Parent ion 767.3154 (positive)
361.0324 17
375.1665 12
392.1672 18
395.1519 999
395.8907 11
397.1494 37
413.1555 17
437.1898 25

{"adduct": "[2M+Na]+", "neutral_mass": "372.1620", "formula": "C19H24N4O2S", "instrument": "Bruker timsTOF Pro 2", "collision_energy": "40 eV", "ccs": "275.5"}
